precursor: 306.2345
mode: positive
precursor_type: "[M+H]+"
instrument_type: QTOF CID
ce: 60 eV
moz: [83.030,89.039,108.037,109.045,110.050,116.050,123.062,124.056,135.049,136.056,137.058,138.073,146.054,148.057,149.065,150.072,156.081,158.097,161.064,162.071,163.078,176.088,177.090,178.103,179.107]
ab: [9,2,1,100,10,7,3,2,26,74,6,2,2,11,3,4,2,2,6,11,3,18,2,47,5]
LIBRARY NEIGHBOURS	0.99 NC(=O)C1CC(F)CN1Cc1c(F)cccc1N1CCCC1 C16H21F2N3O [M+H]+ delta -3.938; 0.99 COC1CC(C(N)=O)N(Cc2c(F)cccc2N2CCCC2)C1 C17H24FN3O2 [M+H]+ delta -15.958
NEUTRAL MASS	305.2267
FORMULA	C18H28FN3
FRAGMENTS	178.103 C11H13FN+; 176.088 C11H11FN+; 136.056 C8H7FN+; 135.049 C8H6FN+; 109.045 C7H6F+
DIAGNOSTIC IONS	109.045 = fluorobenzyl
NAME	1-(1-{[2-fluoro-6-(pyrrolidin-1-yl)phenyl]methyl}piperidin-4-yl)ethan-1-amine
SMILES	CC(N)C1CCN(Cc2c(F)cccc2N2CCCC2)CC1
